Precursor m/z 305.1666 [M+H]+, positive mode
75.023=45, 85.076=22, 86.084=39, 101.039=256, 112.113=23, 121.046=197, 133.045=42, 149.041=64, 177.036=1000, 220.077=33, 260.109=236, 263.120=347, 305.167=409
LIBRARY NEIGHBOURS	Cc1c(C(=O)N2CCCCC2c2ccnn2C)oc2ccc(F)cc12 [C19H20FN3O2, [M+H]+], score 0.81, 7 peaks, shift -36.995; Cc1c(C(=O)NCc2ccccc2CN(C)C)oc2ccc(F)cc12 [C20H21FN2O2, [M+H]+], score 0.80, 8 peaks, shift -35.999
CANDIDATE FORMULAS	C17H21FN2O2 (+2.0 ppm), C16H26ClFO2 (-4.0 ppm), C10H18F2N8O (+7.1 ppm), C12H19F3N6 (-9.9 ppm); 23 CHNOPSFCl formulas within 10 ppm
FORMULA	C17H21FN2O2
NEUTRAL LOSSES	C2H7N (dimethylamine or ethylamine) to 260.109
GROUPS	amide, tertiary amine, benzene ring, pyrrolidine, furan, aryl fluoride
SMILES	c1cc(F)c2oc(C(=O)N3CC(C)C(N(C)C)C3)c(C)c2c1
INSTRUMENT	Bruker timsTOF Pro 2
COLLISION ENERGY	stepped 20/40/60 eV
CCS	176.5
